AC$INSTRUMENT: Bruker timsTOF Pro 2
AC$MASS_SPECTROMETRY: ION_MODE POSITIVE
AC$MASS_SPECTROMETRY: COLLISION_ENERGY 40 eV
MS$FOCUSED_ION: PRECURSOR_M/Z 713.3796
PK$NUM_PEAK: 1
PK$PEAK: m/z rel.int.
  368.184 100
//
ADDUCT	[2M+Na]+
NEUTRAL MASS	345.1940
FORMULA	C20H27NO4
FRAGMENTS	368.184 C20H27NNaO4+
